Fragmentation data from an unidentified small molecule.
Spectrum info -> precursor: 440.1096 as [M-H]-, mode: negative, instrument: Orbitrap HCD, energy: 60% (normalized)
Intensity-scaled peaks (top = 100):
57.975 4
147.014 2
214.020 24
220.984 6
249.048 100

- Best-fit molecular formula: C22H23N3O3S2
- Proposed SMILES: O=C(CSc1nc(-c2ccccc2)[nH]c1S(=O)(=O)c1ccccc1)N1CCCCC1
